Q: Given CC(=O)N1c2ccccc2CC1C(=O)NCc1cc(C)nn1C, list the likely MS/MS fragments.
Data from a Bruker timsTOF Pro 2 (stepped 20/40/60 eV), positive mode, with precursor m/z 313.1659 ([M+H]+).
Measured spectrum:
abundant (30-100%) at m/z 118.0655 [C8H8N+] 109.0765 [C6H9N2+].
less abundant (5-30%) at m/z 313.1663 [C17H21N4O2+] 188.0710 [C11H10NO2+] 160.0761 [C10H10NO+].
low abundance (0-5%) at m/z 97.0766 [C5H9N2+] 91.0547 [C7H7+].
